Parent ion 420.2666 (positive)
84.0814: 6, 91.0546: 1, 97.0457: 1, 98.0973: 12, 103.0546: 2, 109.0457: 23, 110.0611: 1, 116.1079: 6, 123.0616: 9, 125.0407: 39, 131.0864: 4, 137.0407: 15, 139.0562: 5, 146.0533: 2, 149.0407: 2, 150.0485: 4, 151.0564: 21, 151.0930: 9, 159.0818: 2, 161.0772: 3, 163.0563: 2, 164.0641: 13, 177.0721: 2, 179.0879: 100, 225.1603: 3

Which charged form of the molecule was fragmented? [M+H]+
Neutral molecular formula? C23H34FN3O3
For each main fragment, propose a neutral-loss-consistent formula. 179.0879 C11H12FO+; 151.0564 C9H8FO+; 137.0407 C8H6FO+; 125.0407 C7H6FO+; 109.0457 C7H6F+
What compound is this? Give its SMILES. C1CC(OCCN2CCCC2)CCN1C(=O)NC1CC(C)(C)Oc2cc(F)ccc21
MS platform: Bruker timsTOF Pro 2
Which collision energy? 60 eV
Collision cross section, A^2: 194.7
